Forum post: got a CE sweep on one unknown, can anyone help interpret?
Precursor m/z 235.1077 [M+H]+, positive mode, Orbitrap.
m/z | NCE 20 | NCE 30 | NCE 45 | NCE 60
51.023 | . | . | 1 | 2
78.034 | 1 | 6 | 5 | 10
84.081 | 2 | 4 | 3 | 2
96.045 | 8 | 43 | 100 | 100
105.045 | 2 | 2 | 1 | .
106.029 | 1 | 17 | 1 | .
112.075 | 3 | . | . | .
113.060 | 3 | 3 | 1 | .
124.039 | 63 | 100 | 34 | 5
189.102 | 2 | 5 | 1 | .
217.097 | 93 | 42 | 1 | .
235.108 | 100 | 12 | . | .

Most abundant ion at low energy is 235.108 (C12H15N2O3+); at high energy it is 96.045 (C5H6NO+).
For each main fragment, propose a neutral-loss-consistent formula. 217.097 C12H13N2O2+, 124.039 C6H6NO2+, 106.029 C6H4NO+, 96.045 C5H6NO+, 78.034 C5H4N+. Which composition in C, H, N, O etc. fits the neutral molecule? C12H14N2O3. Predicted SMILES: O=C(O)C1CCCN(C(=O)c2ccccn2)C1. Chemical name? 1-(pyridine-2-carbonyl)piperidine-3-carboxylic acid.
